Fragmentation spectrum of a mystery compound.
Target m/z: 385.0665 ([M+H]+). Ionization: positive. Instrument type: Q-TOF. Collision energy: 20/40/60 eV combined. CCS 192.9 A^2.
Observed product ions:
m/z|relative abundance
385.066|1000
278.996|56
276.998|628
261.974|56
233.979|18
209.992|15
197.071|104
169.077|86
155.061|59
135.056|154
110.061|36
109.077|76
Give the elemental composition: C18H17BrN4O
Detected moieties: amide, benzene ring, pyridine, pyrazole, aryl bromide
Top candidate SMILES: CCc1c(C(=O)Nc2cnccc2C)cnn1-c1ccc(Br)cc1
Identified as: 1-(4-bromophenyl)-5-ethyl-N-(4-methylpyridin-3-yl)-1H-pyrazole-4-carboxamide
